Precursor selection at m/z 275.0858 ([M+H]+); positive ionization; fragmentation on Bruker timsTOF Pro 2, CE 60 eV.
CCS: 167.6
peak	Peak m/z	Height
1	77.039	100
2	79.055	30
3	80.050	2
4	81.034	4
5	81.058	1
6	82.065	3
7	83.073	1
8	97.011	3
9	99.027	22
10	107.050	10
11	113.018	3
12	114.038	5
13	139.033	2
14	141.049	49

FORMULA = C14H14N2O2S
SMILES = O=C(Nc1nc2c(s1)CCC2)C1CC1c1ccco1
NAME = N-{4H,5H,6H-cyclopenta[d][1,3]thiazol-2-yl}-2-(furan-2-yl)cyclopropane-1-carboxamide
